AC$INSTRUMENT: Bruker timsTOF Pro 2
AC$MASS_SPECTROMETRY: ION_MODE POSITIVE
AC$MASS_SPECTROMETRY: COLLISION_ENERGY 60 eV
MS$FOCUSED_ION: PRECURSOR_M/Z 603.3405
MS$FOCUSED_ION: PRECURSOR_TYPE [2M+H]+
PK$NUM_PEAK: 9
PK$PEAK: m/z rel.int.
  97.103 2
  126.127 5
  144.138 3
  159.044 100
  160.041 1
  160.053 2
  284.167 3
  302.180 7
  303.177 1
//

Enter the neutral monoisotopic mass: 301.1678
Neutral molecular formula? C18H23NO3
Parent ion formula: C36H47N2O6+
Which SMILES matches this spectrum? CCCC1(CO)CCN(C(=O)c2c(C)oc3ccccc23)C1
